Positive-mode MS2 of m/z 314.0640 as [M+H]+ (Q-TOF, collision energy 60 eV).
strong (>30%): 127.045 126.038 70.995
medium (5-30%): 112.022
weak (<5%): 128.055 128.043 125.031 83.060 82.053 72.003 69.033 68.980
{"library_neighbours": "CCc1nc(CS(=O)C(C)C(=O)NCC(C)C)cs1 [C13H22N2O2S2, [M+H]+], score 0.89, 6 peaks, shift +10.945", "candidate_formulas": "C10H12FN7S2 (-4.0 ppm), C12H15N3O3S2 (+4.0 ppm), C14H16ClNO3S (+8.9 ppm); 69 CHNOPSFCl formulas within 10 ppm", "formula": "C12H15N3O3S2", "groups": "sulfone, thiazole", "smiles": "CCc1nc(CS(=O)(=O)Cc2noc(C3CC3)n2)cs1"}
